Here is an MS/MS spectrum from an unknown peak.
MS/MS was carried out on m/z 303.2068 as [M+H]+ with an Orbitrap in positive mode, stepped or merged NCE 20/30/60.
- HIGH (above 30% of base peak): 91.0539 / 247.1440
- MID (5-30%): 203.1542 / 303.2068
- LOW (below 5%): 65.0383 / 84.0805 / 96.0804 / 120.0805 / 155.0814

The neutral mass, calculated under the [M+H]+ assumption, is 303.2068 - 1.0073 = 302.1995 Da.
Against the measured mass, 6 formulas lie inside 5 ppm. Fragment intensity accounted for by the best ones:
C18H26N2O2 +0.3 ppm, 100%
C8H24F2N8O2 +1.6 ppm, 39%
C11H26N8S -2.0 ppm, 53%
m/z 203.1542 is explained by C18H26N2O2 as C13H19N2+; no subformula of C11H26N8S matches it.
Highest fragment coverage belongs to C18H26N2O2, which deviates by +0.3 ppm and has RDBE 7.
Interpreting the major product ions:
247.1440 C14H19N2O2+, loss of butene (C4H8)
203.1542 C13H19N2+, loss of a Boc group, as isobutene + CO2 (C5H8O2)
120.0805 C8H10N+, loss of C10H17NO2
91.0539 C7H7+, loss of C11H20N2O2; benzyl/tropylium
Annotation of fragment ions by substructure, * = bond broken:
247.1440 *OC(=O)N1CCC2(CN(Cc3ccccc3)C2)C1
203.1542 *N1CCC2(C1)CN(Cc1ccccc1)C2
91.0539 *Cc1ccccc1
Taken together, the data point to tert-butyl 2-benzyl-2,6-diazaspiro[3.4]octane-6-carboxylate (C18H26N2O2; CC(C)(C)OC(=O)N1CCC2(CN(Cc3ccccc3)C2)C1).
